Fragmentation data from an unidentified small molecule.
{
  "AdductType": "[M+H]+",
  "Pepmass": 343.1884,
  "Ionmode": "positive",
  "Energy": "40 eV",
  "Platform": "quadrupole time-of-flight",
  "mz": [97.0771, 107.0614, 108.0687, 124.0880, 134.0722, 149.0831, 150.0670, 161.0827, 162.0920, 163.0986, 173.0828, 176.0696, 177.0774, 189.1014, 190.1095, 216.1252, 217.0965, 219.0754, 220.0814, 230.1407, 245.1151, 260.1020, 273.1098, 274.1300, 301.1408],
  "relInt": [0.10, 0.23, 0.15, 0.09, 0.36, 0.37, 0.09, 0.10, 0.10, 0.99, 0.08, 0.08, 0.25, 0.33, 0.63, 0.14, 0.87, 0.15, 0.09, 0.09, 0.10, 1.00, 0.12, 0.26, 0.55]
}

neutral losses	C3H6 (propene) to 301.1408
formula	C17H22N6O2
smiles	C=CCn1c(=O)c2c(nc(-n3nc(C)cc3C)n2C(C)C)n(C)c1=O
